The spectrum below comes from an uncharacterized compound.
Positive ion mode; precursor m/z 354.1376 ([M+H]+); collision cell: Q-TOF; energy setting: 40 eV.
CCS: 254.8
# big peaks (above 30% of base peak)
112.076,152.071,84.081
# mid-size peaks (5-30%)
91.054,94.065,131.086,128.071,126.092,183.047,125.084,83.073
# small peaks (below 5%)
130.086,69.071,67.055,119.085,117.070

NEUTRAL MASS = 353.1297
PRECURSOR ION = C17H24NO5S+
FRAGMENTS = 152.071 C8H10NO2+, 112.076 C6H10NO+, 94.065 C6H8N+, 91.054 C7H7+, 84.081 C5H10N+
DIAGNOSTIC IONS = 91.054 = benzyl/tropylium; 84.081 = tetrahydropyridinium (piperidine type)
FORMULA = C17H23NO5S
RDBE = 7
GROUPS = carboxylic acid; amide; benzene ring; piperidine
SMILES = O=C(O)C1CCCN(C(=O)CS(=O)(=O)CCCc2ccccc2)C1
